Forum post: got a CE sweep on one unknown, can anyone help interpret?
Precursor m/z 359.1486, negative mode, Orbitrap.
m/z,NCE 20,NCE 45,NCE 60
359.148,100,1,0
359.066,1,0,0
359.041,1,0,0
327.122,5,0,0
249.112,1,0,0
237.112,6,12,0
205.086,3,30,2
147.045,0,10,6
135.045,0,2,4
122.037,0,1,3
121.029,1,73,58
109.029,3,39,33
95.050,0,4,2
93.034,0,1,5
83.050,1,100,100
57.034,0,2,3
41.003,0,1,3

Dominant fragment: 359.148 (C20H23O6-) at low energy, 83.050 (C5H7O-) at high energy.
Question: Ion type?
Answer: [M-H]-
Question: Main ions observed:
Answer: 237.112 C13H17O4-; 205.086 C12H13O3-; 121.029 C7H5O2-; 109.029 C6H5O2-; 83.050 C5H7O-
Question: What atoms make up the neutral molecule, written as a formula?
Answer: C20H24O6
Question: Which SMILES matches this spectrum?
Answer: COC(CCC(=O)CCc1ccc(O)c(O)c1)Cc1ccc(O)c(O)c1
